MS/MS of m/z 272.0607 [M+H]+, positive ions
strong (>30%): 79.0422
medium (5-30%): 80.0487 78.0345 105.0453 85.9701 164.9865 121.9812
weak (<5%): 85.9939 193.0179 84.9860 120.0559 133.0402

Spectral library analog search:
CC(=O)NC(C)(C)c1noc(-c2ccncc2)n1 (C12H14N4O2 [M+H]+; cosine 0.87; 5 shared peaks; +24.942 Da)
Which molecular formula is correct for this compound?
C12H9N5OS
Neutral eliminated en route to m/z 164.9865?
C7H9N
What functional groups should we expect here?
amide, nitrile, thioether, pyridine, imidazole
Candidate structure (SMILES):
N#Cc1c(NC(=O)c2ccncc2)nc2n1CCS2
MS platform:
Bruker timsTOF Pro 2
Which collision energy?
60 eV
CCS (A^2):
166.7
